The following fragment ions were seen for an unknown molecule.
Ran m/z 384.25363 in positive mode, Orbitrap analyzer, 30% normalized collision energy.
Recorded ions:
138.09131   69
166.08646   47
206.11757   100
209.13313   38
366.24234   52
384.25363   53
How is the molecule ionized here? [M+H-H2O]+
Formula: C24H35NO4
Report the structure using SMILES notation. O=C1NC(CC(C)C)C2C(C)C(C)=CC3C=C(C)CCC(O)C(O)C=CC(=O)C132
Can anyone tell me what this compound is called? Aspochalasin D
Detected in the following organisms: Aspergillus microcysticus, Aspergillus flavipes and others
